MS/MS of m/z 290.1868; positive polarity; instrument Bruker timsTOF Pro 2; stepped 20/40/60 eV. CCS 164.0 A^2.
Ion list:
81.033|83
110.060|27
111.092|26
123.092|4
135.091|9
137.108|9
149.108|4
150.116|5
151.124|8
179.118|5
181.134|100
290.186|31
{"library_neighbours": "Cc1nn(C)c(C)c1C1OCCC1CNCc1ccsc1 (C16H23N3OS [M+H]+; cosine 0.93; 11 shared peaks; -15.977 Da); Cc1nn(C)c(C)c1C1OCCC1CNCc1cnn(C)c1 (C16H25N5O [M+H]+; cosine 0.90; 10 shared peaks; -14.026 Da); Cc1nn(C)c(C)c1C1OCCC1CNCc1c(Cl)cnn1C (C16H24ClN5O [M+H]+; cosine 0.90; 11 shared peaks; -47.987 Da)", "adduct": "[M+H]+", "candidate_formulas": "C16H23N3O2 (+1.7 ppm), C14H28NO3P (-4.0 ppm), C15H28ClNO2 (-4.6 ppm), C13H27N3O2S (-9.9 ppm); 9 CHNOPSFCl formulas within 10 ppm", "formula": "C16H23N3O2", "precursor_ion": "C16H24N3O2+", "smiles": "Cc1nn(C)c(C)c1C1OCCC1CNCc1ccco1", "name": "[(furan-2-yl)methyl]({[(2S,3R)-2-(1,3,5-trimethyl-1H-pyrazol-4-yl)oxolan-3-yl]methyl})amine"}
